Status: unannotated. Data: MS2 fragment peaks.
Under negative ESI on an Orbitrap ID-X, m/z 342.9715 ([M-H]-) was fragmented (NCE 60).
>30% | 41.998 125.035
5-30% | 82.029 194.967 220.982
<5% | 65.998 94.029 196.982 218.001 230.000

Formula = C13H10Cl2N2O3S
Groups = ketone; thioether; benzene ring; pyrimidine; aryl chloride
Smiles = O=C(CSCc1cc(=O)[nH]c(=O)[nH]1)c1ccc(Cl)cc1Cl
